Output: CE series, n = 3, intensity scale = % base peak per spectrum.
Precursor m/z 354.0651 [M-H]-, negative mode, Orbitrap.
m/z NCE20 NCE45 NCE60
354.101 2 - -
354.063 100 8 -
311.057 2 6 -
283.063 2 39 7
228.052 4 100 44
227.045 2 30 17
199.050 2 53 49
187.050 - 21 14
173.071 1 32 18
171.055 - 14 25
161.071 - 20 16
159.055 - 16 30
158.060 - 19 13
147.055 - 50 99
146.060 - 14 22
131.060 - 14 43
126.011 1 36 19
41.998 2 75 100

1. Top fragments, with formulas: 283.063 C16H12ClN2O-; 227.045 C12H7N2O3-; 199.050 C11H7N2O2-; 187.050 C10H7N2O2-; 173.071 C10H9N2O-; 161.071 C9H9N2O-; 159.055 C9H7N2O-; 158.060 C10H8NO-
2. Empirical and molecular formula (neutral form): C18H14ClN3O3
3. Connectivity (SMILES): Cc1cc(C)c2c3c(oc2n1)C(=O)N(c1cccc(Cl)c1)CC(=O)N3
